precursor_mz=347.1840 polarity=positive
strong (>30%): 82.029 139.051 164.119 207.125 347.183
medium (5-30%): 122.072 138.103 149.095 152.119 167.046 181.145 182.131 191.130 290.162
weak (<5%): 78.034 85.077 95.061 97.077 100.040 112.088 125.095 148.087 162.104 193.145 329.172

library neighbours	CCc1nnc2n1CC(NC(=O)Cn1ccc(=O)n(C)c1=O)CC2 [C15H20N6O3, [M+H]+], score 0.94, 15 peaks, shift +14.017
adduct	[M+H]+
neutral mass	346.1753
formula	C16H22N6O3
precursor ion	C16H23N6O3+
fragments	207.125 C10H15N4O+, 181.145 C9H17N4+, 164.119 C9H14N3+, 139.051 C6H7N2O2+, 82.029 C4H4NO+
smiles	CC(C)c1nnc2n1CC(NC(=O)Cn1ccc(=O)n(C)c1=O)CC2
instrument	Bruker timsTOF Pro 2
collision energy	40 eV
